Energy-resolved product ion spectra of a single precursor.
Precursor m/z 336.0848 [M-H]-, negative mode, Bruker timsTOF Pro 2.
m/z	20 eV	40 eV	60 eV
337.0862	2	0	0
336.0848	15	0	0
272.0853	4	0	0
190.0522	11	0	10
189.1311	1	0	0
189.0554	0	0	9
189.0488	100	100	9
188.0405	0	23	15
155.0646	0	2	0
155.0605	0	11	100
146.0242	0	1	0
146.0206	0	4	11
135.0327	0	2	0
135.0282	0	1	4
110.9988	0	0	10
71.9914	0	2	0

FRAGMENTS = 189.0488 C10H9N2S-; 188.0405 C10H8N2S-
FORMULA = C15H19N3O2S2
SMILES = S(C)(=O)CC(C)NC(=O)Nc1ncc(-c2ccccc2C)s1
